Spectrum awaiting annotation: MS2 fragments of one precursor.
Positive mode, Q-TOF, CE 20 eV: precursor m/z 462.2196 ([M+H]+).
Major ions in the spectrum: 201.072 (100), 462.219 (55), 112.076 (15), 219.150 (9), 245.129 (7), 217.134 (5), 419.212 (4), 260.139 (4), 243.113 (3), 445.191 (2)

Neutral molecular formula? C27H28FN3O3
Identify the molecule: N4-benzyl-N1-{[2-(4-fluorophenoxy)phenyl]methyl}piperidine-1,4-dicarboxamide
Output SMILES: O=C(NCc1ccccc1)C1CCN(C(=O)NCc2ccccc2Oc2ccc(F)cc2)CC1
